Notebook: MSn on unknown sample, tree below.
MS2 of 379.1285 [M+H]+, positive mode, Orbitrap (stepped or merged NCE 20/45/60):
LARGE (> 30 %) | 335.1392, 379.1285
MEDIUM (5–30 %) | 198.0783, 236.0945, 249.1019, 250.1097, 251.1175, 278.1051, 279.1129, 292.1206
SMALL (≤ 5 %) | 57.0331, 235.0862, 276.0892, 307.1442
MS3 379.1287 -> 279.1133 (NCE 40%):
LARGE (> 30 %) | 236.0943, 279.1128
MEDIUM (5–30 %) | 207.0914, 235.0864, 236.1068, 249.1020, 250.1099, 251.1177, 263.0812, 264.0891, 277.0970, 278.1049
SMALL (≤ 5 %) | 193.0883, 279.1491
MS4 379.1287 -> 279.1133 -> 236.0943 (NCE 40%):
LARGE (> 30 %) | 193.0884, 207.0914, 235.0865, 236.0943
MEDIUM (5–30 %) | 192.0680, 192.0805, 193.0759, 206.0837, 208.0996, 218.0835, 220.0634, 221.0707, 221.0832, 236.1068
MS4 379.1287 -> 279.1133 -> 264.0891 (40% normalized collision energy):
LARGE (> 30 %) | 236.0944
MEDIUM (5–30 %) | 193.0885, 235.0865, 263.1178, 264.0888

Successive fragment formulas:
C21H19N2O5+ -(C4H4O3)-> C17H15N2O2+ -(C2H3O)-> C15H12N2O+
C21H19N2O5+ -(C4H4O3)-> C17H15N2O2+ -(CH3)-> C16H12N2O2+
formula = C21H18N2O5
class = Alkaloids and derivatives > Camptothecins
np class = Alkaloids; Tryptophan alkaloids
smiles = CCC1(O)C(=O)OCc2c1cc1n(c2=O)Cc2cc3cc(OC)ccc3nc2-1
name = 10-Methoxycamptothecin
reported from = Nicotiana tabacum, Camptotheca acuminata
